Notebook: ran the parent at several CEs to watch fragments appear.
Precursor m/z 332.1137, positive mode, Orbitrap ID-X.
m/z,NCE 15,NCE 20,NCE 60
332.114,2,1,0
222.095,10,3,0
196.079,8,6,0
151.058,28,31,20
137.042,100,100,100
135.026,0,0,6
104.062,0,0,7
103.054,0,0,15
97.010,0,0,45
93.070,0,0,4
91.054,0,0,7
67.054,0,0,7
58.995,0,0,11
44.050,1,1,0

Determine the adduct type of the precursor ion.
[M+H-H2O]+
Fragmentation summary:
222.095 C12H16NOS+; 151.058 C9H11S+; 137.042 C8H9S+; 97.010 C5H5S+
Predicted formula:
C18H23NO2S2
What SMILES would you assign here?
CC(O)c1ccc(CCNC(=O)C2(c3cccs3)CCCC2)s1
